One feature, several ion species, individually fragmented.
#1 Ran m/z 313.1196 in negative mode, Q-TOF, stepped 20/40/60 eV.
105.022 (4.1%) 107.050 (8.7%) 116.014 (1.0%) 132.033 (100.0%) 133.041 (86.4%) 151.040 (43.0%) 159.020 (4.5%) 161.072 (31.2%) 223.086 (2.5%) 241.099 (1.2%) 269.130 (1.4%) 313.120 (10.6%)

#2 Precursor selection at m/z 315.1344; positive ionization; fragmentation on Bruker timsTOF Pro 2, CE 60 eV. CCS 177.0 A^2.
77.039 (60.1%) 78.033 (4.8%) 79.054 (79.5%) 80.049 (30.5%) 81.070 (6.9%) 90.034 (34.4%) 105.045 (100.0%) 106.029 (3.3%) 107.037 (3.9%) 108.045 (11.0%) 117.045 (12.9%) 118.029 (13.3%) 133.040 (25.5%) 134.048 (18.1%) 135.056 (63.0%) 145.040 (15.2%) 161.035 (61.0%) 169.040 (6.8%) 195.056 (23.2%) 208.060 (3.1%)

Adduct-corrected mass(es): 314.1269 from 313.1196 as [M-H]-, 314.1271 from 315.1344 as [M+H]+.
{"formula": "C17H18N2O4", "fragments": "from the [M+H]+ precursor, 161.035 C8H5N2O2+, 135.056 C7H7N2O+, 105.045 C6H5N2+, 79.054 C6H7+, 77.039 C6H5+", "name": "6-[(5-cyano-2-ethoxyphenyl)carbamoyl]cyclohex-3-ene-1-carboxylic acid", "smiles": "CCOc1ccc(C#N)cc1NC(=O)C1CC=CCC1C(=O)O"}
